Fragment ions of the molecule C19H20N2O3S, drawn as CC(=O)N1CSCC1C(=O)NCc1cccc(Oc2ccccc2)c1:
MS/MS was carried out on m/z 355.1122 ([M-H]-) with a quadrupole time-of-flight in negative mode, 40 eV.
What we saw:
m/z  rel_int
267.1141  100
240.1029  56
241.0695  23
284.0748  11
224.0715  8
93.0353  8
196.0757  5
169.0644  4
250.0875  3
198.0935  3
84.0460  3
164.0706  2
224.1047  2
252.0951  2
253.0992  2
